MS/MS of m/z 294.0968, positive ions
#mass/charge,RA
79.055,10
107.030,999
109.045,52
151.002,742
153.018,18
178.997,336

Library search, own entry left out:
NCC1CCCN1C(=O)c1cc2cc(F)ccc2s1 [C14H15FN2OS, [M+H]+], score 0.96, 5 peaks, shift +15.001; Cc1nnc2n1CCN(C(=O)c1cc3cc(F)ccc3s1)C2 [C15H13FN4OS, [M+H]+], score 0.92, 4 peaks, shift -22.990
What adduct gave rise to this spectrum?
[M+H]+
Formulas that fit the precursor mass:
C10H12ClN9 (-3.1 ppm), C15H16FNO2S (+3.2 ppm), C12H15ClF3N3 (-3.9 ppm); 37 CHNOPSFCl formulas within 10 ppm
Write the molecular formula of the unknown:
C15H16FNO2S
Structure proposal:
CC(NC(=O)c1cc2c(F)cccc2s1)C1CCCO1
MS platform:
Bruker timsTOF Pro 2
Energy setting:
60 eV
Collision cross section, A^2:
164.8
